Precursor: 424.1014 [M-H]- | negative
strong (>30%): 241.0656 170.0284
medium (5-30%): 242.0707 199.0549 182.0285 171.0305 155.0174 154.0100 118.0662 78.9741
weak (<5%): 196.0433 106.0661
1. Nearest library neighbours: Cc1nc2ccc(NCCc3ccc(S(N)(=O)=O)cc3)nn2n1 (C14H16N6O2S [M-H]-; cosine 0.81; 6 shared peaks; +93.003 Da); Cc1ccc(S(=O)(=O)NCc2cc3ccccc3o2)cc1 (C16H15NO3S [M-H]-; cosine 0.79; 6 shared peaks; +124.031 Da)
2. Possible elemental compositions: C16H24ClNO10 (-0.5 ppm), C10H25ClFN7O4S2 (+1.1 ppm), C18H23N3O5S2 (+1.8 ppm); 220 CHNOPSFCl formulas within 10 ppm
3. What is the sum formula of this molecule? C18H23N3O5S2
4. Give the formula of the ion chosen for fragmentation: C18H22N3O5S2-
5. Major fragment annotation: 199.0549 C8H11N2O2S-, 182.0285 C8H8NO2S-, 170.0284 C7H8NO2S-, 155.0174 C7H7O2S-, 118.0662 C8H8N-, 78.9741 HNO2S-
6. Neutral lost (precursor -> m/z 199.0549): C10H11NO3S
7. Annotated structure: NS(=O)(=O)c1ccc(CCNC(=O)CCNS(=O)(=O)c2ccc(C)cc2)cc1
8. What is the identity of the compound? 3-(4-methylbenzenesulfonamido)-N-[2-(4-sulfamoylphenyl)ethyl]propanamide
9. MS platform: Bruker timsTOF Pro 2
10. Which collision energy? 40 eV
11. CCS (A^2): 193.7
